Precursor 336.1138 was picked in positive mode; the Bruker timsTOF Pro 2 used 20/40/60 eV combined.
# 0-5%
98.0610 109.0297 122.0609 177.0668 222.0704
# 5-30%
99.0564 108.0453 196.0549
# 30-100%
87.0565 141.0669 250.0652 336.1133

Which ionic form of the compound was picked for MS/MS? [M+H]+
Exact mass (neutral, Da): 335.1052
What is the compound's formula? C14H17N5O3S
Molecular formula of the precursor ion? C14H18N5O3S+
Peak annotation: 250.0652 C11H12N3O2S+, 141.0669 C6H9N2O2+, 87.0565 C3H7N2O+
Detected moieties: amide, imide, urea, thioether, furan
Structure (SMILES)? n1nc(SC(C)C(=O)N2CCNC2=O)n(C)c1-c1ccoc1C
Molecule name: 1-(2-{[4-methyl-5-(2-methylfuran-3-yl)-4H-1,2,4-triazol-3-yl]sulfanyl}propanoyl)imidazolidin-2-one
